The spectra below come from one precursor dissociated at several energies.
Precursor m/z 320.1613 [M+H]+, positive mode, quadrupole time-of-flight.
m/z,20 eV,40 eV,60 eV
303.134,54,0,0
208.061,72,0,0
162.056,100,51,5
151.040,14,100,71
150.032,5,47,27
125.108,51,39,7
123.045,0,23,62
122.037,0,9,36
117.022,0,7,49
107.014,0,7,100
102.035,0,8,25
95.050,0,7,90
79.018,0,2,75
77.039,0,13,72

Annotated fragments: 303.134 C16H19N2O4+; 162.056 C9H8NO2+; 151.040 C8H7O3+; 125.108 C7H13N2+; 123.045 C7H7O2+; 117.022 C7H3NO+; 102.035 C7H4N+; 95.050 C6H7O+
Give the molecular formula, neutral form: C16H21N3O4
Predicted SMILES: COc1ccc(OCc2nc(CCC(C)C)no2)c(C(N)=O)c1
